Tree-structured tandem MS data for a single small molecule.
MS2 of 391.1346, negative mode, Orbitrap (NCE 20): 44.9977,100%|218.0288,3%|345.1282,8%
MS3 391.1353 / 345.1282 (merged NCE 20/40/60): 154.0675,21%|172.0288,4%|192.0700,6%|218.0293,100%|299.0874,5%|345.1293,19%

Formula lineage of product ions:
C16H24FN2O6S-, minus CH2O2 gives C15H22FN2O4S-
{"adduct": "[M+HCOO]-", "formula": "C15H23FN2O4S", "smiles": "O=S(=O)(c1cc(F)ccc1NCCO)N1CCCC(OCC)C1"}
